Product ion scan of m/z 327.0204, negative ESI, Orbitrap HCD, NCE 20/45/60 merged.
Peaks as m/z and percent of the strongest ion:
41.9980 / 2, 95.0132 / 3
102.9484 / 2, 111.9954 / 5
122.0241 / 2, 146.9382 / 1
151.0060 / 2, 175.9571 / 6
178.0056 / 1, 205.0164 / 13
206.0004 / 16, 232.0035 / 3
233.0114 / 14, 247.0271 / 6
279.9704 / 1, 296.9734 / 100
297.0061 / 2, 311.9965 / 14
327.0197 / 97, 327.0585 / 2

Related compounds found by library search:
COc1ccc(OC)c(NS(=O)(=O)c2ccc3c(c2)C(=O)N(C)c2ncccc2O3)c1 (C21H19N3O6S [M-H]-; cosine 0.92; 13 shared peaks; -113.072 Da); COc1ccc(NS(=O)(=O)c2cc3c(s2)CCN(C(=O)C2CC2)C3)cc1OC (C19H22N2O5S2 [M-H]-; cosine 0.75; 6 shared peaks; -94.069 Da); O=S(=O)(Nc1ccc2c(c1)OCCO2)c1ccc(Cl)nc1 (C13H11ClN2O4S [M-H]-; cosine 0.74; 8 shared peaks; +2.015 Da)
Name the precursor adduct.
[M-H]-
Chemical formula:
C13H13ClN2O4S
Write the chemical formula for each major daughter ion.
311.9965 C12H9ClN2O4S-; 296.9734 C11H6ClN2O4S-; 175.9571 C5H3ClNO2S-; 111.9954 C5H3ClN-
Structure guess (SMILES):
COc1ccc(OC)c(NS(=O)(=O)c2ccc(Cl)nc2)c1
